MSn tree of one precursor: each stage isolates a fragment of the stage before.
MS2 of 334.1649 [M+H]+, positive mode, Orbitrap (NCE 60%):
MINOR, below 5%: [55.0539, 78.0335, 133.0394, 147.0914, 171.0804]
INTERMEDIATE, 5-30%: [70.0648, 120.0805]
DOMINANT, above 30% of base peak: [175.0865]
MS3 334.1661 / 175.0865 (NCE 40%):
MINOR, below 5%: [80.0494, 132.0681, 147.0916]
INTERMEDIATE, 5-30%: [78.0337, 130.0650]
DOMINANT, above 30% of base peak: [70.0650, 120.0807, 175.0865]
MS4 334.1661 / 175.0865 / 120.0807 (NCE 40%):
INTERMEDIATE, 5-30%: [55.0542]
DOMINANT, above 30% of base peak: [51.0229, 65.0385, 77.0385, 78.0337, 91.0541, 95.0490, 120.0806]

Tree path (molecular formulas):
C19H20N5O+, minus C9H9N3 gives C10H11N2O+, minus C2HNO gives C8H10N+
- Based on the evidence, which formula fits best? C19H19N5O
- Enter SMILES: O=C(Nc1cccc(-c2ccn[nH]2)c1)c1ccc(N2CCCC2)nc1
